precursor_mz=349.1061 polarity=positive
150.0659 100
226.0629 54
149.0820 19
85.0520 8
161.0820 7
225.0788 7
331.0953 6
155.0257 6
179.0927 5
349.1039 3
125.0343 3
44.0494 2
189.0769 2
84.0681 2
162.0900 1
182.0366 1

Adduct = [M+H]+
Formula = C16H17ClN4O3
Fragments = 226.0629 C11H13ClNO2+, 161.0820 C8H9N4+, 150.0659 C7H8N3O+, 149.0820 C7H9N4+, 85.0520 C4H7NO+
Smiles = Cc1cc(OCC(=O)NCCNC(=O)c2cnccn2)ccc1Cl
Instrument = Orbitrap ID-X
Collision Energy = 30% (normalized)
